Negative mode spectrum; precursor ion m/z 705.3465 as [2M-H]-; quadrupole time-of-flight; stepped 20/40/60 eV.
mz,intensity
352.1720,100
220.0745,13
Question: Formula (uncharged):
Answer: C17H27N3O3S
Question: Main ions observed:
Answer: 220.0745 C7H14N3O3S-
Question: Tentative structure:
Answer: Cc1ccccc1CC(C)N(C)C(=O)C1CCN(S(N)(=O)=O)CC1
Question: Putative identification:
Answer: N-methyl-N-[1-(2-methylphenyl)propan-2-yl]-1-sulfamoylpiperidine-4-carboxamide
